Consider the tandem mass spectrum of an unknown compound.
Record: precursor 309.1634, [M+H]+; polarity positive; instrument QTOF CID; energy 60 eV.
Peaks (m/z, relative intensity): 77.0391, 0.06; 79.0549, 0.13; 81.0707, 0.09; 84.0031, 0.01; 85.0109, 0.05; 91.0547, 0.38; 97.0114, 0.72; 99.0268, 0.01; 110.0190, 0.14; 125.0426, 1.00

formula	C16H24N2O2S
smiles	c1(C)ccc(C(C)NC(=O)NC2CCOC(C3CC3)C2)s1
